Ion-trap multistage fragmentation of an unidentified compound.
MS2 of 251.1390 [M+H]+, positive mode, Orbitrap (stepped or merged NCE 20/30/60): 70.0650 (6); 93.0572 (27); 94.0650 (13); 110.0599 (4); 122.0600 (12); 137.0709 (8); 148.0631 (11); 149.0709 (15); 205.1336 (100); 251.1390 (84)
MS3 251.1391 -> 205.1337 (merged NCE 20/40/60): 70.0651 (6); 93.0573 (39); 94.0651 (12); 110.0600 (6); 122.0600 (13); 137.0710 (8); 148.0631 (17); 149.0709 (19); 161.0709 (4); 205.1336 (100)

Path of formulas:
C13H19N2O3+ -(CH2O2)-> C12H17N2O+
FORMULA	C13H18N2O3
SMILES	N(C(=O)c1cncc(C)c1)C(CC(C)C)C(=O)O
